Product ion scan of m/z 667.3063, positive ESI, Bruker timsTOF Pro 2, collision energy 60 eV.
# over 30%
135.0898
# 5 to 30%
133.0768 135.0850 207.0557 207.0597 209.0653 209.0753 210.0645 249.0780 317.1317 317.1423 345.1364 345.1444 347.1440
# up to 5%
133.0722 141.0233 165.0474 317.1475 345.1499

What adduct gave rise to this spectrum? [2M+Na]+. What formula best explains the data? C14H22N6OS. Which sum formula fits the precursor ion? C28H44N12NaO2S2+. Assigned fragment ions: 249.0780 C9H14N4NaOS+; 165.0474 C8H9N2S+; 141.0233 C4H5N4S+; 135.0898 C6H12N2Na+; 133.0768 C8H9N2+. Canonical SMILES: CCN(CC(C)C#N)C(=O)CSc1nnnn1C1CCCC1.
